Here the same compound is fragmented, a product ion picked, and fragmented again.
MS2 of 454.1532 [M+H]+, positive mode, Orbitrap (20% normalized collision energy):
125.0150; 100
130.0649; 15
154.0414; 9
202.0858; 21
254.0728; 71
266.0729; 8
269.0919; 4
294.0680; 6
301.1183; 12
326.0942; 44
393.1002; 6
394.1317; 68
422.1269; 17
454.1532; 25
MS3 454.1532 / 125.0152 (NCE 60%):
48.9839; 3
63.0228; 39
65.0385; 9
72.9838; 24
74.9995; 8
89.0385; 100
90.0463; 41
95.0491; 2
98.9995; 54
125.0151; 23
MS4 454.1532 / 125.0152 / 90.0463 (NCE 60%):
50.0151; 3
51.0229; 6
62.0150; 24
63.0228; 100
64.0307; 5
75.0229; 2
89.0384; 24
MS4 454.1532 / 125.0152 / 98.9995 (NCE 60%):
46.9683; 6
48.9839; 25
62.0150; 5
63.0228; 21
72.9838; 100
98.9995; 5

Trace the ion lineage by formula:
C24H25ClN3O4+, minus C17H19N3O4 gives C7H6Cl+, minus Cl gives C7H6+
C24H25ClN3O4+, minus C17H19N3O4 gives C7H6Cl+, minus C2H2 gives C5H4Cl+
1. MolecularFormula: C24H24ClN3O4
2. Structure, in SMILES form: COC(=O)C(Cc1c[nH]c2ccccc12)NC(=O)C1CC(=O)N(Cc2ccc(Cl)cc2)C1
